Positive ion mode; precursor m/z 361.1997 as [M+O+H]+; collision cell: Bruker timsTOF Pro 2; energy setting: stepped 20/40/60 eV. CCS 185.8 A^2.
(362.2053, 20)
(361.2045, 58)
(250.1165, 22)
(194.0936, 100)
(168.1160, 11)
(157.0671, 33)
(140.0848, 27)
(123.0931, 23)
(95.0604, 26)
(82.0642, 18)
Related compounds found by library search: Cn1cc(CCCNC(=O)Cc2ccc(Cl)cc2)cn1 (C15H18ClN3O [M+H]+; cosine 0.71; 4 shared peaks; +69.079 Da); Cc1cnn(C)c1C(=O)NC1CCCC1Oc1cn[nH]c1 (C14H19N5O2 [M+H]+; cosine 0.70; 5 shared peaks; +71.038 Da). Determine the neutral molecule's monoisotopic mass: 344.1961. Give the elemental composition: C17H24N6O2. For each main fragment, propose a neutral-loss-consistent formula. 194.0936 C9H12N3O2+; 140.0848 C6H10N3O+; 95.0604 C5H7N2+. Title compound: 1-(1,3-dimethyl-1H-pyrazol-5-yl)-3-{4-[(1,2-oxazol-3-yl)methyl]piperazin-1-yl}pyrrolidin-2-one. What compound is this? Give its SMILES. Cc1cc(N2CCC(N3CCN(Cc4ccon4)CC3)C2=O)n(C)n1.
